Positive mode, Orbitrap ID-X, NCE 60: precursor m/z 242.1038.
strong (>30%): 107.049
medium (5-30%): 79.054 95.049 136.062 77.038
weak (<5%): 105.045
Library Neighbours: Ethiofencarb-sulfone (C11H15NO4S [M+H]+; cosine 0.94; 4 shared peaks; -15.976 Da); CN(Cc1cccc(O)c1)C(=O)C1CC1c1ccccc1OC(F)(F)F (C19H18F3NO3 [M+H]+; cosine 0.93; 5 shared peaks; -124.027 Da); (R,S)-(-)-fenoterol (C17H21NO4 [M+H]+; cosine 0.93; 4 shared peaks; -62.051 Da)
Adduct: [M+H]+
Formula: C12H11N5O
Fragments: 136.062 C5H6N5+; 107.049 C7H7O+; 95.049 C6H7O+; 79.054 C6H7+; 77.038 C6H5+
Rdbe: 10
Class: Purines and purine derivatives
Smiles: Oc1cccc(CNc2ncnc3nc[nH]c23)c1
